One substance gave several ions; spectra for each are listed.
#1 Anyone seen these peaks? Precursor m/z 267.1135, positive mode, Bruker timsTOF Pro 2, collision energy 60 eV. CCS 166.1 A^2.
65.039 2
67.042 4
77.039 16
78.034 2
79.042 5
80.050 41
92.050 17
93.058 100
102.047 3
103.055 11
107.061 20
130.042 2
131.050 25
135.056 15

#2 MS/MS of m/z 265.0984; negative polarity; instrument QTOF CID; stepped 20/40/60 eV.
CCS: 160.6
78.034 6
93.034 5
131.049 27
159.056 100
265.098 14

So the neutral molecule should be 266.1062 from 267.1135 as [M+H]+; 266.1057 from 265.0984 as [M-H]-.
FORMULA	C16H14N2O2
FRAGMENTS	from the [M+H]+ precursor, 131.050 C9H7O+; 107.061 C6H7N2+; 93.058 C6H7N+; 92.050 C6H6N+; 80.050 C5H6N+
SMILES	O=C(Cc1cc2ccccc2o1)NCc1ccncc1
NAME	2-(1-benzofuran-2-yl)-N-[(pyridin-4-yl)methyl]acetamide
